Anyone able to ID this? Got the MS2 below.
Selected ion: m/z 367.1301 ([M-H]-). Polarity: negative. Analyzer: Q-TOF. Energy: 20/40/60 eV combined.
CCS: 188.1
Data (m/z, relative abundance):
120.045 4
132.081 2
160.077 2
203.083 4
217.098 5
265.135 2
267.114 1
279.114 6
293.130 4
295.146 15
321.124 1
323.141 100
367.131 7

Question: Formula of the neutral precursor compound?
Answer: C20H20N2O5
Question: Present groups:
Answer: carboxylic acid, amide, lactam, methoxy, benzene ring
Question: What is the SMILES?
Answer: COc1ccc(CNC(=O)c2cccc(N3CCCC3=O)c2)cc1C(=O)O
